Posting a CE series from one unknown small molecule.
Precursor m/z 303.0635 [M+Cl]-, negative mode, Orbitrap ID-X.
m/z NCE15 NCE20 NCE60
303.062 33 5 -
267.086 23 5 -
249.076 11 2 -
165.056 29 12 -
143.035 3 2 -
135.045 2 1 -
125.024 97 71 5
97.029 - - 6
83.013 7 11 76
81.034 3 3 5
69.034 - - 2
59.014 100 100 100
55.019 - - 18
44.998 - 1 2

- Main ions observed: 267.086 C13H15O6-, 249.076 C13H13O5-, 165.056 C9H9O3-, 125.024 C6H5O3-, 83.013 C4H3O2-, 59.014 C2H3O2-, 55.019 C3H3O-
- Which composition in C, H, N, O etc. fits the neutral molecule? C13H16O6
- Class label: Lactones / Gamma butyrolactones
- Proposed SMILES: O=C1CC(O)C(C(O)C(O)C(O)c2ccccc2)O1
- Which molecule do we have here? (4R,5S)-4-hydroxy-5-[(1S,2R,3R)-1,2,3-trihydroxy-3-phenylpropyl]oxolan-2-one
